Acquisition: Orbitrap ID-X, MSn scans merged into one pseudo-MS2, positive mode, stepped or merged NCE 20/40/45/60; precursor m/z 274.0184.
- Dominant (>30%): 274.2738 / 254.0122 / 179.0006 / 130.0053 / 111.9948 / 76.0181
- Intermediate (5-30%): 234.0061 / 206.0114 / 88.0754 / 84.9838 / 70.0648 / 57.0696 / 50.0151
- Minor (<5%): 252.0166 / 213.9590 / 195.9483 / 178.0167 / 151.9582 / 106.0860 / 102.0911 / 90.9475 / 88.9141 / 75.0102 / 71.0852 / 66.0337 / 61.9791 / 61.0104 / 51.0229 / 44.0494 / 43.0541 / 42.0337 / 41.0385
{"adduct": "[M+H]+", "formula": "C10H6ClF2N3O2", "groups": "carboxylic acid; pyridine; pyrazole; aryl chloride", "smiles": "O=C(O)c1cnn(-c2ncccc2Cl)c1C(F)F"}
